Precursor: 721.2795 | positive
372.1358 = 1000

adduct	[2M+Na]+
formula	C17H23N3O3S
instrument	Bruker timsTOF Pro 2
collision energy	20 eV
ccs	264.0
